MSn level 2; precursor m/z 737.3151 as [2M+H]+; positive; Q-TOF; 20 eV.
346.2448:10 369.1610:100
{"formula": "C21H21FN2O3", "precursor_ion": "C42H43F2N4O6+", "fragments": "369.1610 C21H22FN2O3+"}
